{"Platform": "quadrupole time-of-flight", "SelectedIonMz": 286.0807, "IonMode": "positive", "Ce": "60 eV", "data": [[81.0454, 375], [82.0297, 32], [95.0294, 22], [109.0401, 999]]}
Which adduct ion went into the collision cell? [M+H]+
Formula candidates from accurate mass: C12H10F3N3O2 (+3.2 ppm), C10H7N9O2 (+4.0 ppm), C14H17ClFNS (-7.0 ppm), C7H17ClN5O3P (-8.2 ppm); 32 CHNOPSFCl formulas within 10 ppm
Give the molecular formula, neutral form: C12H10F3N3O2
Which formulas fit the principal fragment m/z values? 109.0401 C5H5N2O+
Structure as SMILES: Cc1nc(C(=O)Nc2cccc(OC(F)(F)F)c2)c[nH]1
